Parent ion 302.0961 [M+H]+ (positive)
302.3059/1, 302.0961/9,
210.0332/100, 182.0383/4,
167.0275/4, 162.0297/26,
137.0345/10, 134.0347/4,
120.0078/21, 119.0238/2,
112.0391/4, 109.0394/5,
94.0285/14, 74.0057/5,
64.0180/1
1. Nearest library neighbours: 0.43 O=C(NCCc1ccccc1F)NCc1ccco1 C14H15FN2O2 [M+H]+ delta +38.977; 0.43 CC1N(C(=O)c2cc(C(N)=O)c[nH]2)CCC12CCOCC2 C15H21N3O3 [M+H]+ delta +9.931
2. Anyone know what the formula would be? C15H15N3O2S
3. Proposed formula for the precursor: C15H16N3O2S+
4. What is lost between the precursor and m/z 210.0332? C7H8
5. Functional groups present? lactam, thioether, benzene ring, pyrimidine
6. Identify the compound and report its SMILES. CSc1nc(=O)c2c([nH]1)NC(=O)CC2c1ccc(C)cc1
7. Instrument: Orbitrap ID-X
8. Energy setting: NCE 20/30/60 merged
